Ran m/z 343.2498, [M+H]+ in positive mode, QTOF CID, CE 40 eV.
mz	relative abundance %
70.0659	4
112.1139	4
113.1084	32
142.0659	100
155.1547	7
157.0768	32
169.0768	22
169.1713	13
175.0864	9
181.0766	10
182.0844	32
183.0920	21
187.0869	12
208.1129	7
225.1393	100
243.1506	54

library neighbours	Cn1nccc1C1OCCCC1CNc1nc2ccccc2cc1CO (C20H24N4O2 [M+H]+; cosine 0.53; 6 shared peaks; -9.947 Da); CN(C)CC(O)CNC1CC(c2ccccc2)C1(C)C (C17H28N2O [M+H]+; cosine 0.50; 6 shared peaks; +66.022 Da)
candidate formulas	C12H32ClFN8 (+0.8 ppm), C20H30N4O (+1.6 ppm), C10H28F2N10O (+2.8 ppm), C15H30F4N4 (+5.4 ppm), C20H35FOS (+9.5 ppm); 14 CHNOPSFCl formulas within 10 ppm
formula	C20H30N4O
precursor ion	C20H31N4O+
fragments	243.1506 C15H19N2O+; 225.1393 C15H17N2+; 142.0659 C10H8N+
smiles	CC(C)C(CNc1nc2ccccc2cc1CO)N1CCN(C)CC1
name	(2-{[3-methyl-2-(4-methylpiperazin-1-yl)butyl]amino}quinolin-3-yl)methanol
